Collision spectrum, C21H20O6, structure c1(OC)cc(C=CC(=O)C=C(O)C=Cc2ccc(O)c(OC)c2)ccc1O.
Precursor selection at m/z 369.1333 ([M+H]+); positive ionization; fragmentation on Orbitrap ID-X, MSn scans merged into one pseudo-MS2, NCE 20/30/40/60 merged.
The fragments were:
{63.0229 23% <C5H3+>; 78.0463 23% <C6H6+>; 89.0385 93% <C7H5+>; 117.0334 72% <C8H5O+>; 118.0413 18% <C8H6O+>; 134.0362 11% <C8H6O2+>; 145.0284 100% <C9H5O2+>; 146.0362 19% <C9H6O2+>; 149.0597 14% <C9H9O2+>; 151.0753 8% <C9H11O2+>; 161.0597 20% <C10H9O2+>; 165.0699 9%; 175.0755 10% <C11H11O2+>; 177.0547 70% <C10H9O3+>; 193.0649 6% <C14H9O+>; 225.0912 8%; 245.0807 10% <C14H13O4+>; 253.0859 29%; 285.1122 36%; 369.1326 10% <C21H21O6+>}
